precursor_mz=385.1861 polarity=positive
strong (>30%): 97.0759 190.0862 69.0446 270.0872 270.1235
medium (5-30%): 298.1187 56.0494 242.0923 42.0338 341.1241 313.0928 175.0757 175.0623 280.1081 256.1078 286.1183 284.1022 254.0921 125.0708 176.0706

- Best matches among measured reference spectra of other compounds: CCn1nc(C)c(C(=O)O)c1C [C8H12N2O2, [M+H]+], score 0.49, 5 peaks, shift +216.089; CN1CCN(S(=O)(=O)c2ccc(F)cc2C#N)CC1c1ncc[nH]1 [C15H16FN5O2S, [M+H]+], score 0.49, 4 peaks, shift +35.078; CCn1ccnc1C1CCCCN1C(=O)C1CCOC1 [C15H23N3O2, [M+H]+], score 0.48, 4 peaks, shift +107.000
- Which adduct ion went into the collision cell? [M+H]+
- Neutral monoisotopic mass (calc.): 384.1798
- Possible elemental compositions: C15H25ClN8O2 (-0.2 ppm), C12H28N6O6S (-0.7 ppm), C18H32ClF2O2P (-2.2 ppm), C20H24N4O4 (-2.4 ppm), C13H29N4O7P (+3.7 ppm); 41 CHNOPSFCl formulas within 5 ppm
- Assigned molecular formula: C20H24N4O4
- Which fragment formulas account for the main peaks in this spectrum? 341.1241 C17H17N4O4+
- Structure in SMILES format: CCn1c(=O)c2c(nc(C=Cc3ccc(OC)c(OC)c3)n2C)n(CC)c1=O
- Molecule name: Istradefylline
- Instrument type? Orbitrap ID-X
- Energy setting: 60% (normalized)
